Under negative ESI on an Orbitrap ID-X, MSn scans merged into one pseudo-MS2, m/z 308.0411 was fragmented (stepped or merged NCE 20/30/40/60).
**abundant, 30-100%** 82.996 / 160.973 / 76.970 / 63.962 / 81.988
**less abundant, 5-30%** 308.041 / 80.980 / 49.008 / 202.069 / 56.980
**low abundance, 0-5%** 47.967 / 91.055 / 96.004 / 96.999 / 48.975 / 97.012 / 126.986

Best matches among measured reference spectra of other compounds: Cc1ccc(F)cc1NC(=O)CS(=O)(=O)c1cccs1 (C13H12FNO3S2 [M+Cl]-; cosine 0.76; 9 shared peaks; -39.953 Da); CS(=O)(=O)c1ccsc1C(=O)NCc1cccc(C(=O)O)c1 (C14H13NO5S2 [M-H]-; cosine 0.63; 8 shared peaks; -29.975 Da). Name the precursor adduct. [M-H]-. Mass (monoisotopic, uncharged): 309.0493. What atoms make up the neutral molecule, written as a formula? C14H15NO3S2. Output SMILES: c1(CCNC(=O)CS(=O)(=O)c2cccs2)ccccc1.
